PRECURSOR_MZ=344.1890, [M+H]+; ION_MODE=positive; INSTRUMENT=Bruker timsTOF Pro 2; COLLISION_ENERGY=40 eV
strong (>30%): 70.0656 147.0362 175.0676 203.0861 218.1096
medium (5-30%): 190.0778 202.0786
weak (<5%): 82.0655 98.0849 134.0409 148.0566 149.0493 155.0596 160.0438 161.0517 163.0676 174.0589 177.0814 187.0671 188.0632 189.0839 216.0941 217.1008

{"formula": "C18H22FN5O", "smiles": "N1(Cc2noc(CC(C)C)n2)CCN(c2ccc(C#N)cc2F)CC1", "name": "3-fluoro-4-(4-{[5-(2-methylpropyl)-1,2,4-oxadiazol-3-yl]methyl}piperazin-1-yl)benzonitrile"}
